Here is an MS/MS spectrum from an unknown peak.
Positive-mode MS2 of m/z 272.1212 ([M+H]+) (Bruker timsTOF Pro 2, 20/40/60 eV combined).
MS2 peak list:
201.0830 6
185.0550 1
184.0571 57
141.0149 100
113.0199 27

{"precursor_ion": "C12H16F2N3O2+", "fragments": "184.0571 C9H8F2NO+, 141.0149 C7H3F2O+, 113.0199 C6H3F2+", "formula": "C12H15F2N3O2", "name": "N-{2-[(ethylcarbamoyl)amino]ethyl}-2,4-difluorobenzamide", "smiles": "CCNC(=O)NCCNC(=O)c1ccc(F)cc1F"}
